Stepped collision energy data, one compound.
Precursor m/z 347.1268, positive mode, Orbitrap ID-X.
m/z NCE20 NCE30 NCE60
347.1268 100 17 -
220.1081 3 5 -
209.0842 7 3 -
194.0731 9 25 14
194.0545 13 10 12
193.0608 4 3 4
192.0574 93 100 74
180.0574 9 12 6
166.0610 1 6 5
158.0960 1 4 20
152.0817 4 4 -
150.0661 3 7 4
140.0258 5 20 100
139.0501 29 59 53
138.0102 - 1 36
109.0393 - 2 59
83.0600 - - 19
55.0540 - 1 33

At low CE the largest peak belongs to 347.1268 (C17H20ClN4O2+); by high CE, 140.0258 (C7H7ClN+) is largest.
Q: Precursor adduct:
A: [M+H]+
Q: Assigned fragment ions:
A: 194.0731 C11H13ClN+, 192.0574 C11H11ClN+, 180.0574 C10H11ClN+, 158.0960 C11H12N+, 140.0258 C7H7ClN+, 139.0501 C6H7N2O2+, 138.0102 C7H5ClN+, 109.0393 C5H5N2O+
Q: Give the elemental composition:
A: C17H19ClN4O2
Q: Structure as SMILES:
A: c1cc(N2CCC(CNC(=O)c3ccnc(OC)n3)C2)ccc1Cl
